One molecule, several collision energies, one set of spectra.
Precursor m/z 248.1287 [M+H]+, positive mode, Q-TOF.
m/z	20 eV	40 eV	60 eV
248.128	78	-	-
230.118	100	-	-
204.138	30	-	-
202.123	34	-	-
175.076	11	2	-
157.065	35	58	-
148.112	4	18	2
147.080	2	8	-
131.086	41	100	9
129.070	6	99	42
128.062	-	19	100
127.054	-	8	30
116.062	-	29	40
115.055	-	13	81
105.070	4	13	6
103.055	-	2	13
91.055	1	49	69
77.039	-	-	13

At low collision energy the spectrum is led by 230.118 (C14H16NO2+); at high energy, 128.062 (C10H8+) takes over.
Which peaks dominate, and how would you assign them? 230.118 C14H16NO2+; 204.138 C13H18NO+; 202.123 C13H16NO+; 175.076 C11H11O2+; 157.065 C11H9O+; 148.112 C10H14N+; 131.086 C10H11+; 129.070 C10H9+
Chemical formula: C14H17NO3
Suggested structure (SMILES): CCN1C(=O)CC(C(=O)O)C1c1cccc(C)c1
